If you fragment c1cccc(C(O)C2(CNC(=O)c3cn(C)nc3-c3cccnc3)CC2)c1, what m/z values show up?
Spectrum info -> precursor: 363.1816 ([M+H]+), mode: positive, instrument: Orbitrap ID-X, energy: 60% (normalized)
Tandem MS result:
Peak m/z:
186.0661, 159.0551, 145.0395, 143.0853, 131.0602, 130.0650, 128.0619, 103.0540
int:
1000, 40, 23, 26, 34, 83, 90, 45
ion:
C10H8N3O+, C9H7N2O+, -, C11H11+, -, C9H8N+, C10H8+, C8H7+
